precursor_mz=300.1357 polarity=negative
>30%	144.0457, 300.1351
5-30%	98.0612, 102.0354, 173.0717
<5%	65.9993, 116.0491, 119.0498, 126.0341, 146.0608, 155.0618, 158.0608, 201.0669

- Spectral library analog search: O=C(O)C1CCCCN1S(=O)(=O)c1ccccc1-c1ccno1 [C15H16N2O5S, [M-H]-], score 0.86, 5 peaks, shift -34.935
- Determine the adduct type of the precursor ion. [M-H]-
- Best-fit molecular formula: C16H19N3O3
- Substructures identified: amide; alcohol; secondary amine; benzene ring; piperidine
- What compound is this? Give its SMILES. O=C(NCc1ncc(-c2ccccc2)o1)C1(O)CCCNC1
- MS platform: Bruker timsTOF Pro 2
- Collision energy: stepped 20/40/60 eV
- Collision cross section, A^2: 176.1
